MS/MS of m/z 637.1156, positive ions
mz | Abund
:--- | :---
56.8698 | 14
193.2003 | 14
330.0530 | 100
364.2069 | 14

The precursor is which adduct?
[2M+Na]+
Q: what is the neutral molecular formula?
C13H13N3O4S
Instrument:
Bruker timsTOF Pro 2
Energy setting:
60 eV
Collision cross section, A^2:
238.2
